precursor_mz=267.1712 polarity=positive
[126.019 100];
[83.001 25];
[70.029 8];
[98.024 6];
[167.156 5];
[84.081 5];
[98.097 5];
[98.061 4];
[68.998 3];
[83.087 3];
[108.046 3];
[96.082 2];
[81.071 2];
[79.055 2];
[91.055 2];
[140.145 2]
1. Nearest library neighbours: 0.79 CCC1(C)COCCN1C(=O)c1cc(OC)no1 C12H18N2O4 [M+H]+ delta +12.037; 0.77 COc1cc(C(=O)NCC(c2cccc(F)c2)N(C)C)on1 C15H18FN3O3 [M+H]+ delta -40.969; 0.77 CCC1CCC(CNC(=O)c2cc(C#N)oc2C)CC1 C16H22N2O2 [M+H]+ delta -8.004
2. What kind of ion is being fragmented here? [M+H]+
3. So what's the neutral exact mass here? 266.1630
4. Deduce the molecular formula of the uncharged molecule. C14H22N2O3
5. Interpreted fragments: 126.019 C5H4NO3+; 83.001 C3HNO2+; 70.029 C3H4NO+
6. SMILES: COc1cc(C(=O)N2CCC(CC(C)C)CC2)on1
7. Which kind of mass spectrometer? Bruker timsTOF Pro 2
8. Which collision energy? 60 eV
9. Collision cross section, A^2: 165.0
